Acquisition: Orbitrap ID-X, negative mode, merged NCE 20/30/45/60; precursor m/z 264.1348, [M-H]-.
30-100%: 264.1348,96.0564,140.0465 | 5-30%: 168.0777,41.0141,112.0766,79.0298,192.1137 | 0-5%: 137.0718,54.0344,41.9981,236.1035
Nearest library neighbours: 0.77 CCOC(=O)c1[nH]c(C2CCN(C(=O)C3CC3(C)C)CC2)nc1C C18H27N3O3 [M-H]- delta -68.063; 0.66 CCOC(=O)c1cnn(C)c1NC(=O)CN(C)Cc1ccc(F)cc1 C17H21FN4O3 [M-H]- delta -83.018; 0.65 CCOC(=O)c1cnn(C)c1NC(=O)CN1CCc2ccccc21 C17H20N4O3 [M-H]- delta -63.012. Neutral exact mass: 265.1426. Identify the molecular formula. C13H19N3O3. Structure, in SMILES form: CCOC(=O)c1[nH]nc(NC(=O)C(C)C2CC2)c1C.
